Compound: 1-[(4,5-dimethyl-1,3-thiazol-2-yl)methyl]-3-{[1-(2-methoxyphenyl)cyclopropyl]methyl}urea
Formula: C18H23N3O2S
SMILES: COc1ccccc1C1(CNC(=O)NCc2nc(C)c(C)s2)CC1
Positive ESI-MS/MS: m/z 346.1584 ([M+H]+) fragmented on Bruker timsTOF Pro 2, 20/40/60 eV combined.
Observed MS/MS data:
70.995/0.03, 85.011/0.03, 86.019/0.13, 91.054/0.03, 105.070/0.08,
121.065/0.02, 126.038/1.00, 133.065/0.04, 143.064/0.28, 145.062/0.02,
146.073/0.03, 161.097/0.18, 169.044/0.21, 178.123/0.09, 346.159/0.03
Collision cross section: 180.1
